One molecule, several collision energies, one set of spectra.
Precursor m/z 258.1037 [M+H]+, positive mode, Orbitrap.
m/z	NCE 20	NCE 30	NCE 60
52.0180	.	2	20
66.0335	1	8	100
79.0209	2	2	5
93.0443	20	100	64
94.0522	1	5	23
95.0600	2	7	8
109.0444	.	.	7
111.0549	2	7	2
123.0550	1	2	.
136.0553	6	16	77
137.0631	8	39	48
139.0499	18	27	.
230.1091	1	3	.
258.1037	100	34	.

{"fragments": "137.0631 C8H8FN+, 136.0553 C8H7FN+, 94.0522 C5H6N2+, 93.0443 C5H5N2+, 52.0180 C3H2N+", "formula": "C14H12FN3O", "smiles": "Cc1cc(C(=O)N2CCc3cc(F)ccc32)ncn1"}
